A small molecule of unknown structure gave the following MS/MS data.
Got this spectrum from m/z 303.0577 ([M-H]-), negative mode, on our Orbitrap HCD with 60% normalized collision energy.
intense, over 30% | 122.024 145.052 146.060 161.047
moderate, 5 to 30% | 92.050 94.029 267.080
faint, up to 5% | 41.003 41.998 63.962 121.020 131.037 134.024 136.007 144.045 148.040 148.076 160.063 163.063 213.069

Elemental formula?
C12H17ClN2O3S
What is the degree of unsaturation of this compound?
5
Best-matching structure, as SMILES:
CC(C)NS(=O)(=O)c1ccc(NC(=O)C(C)Cl)cc1
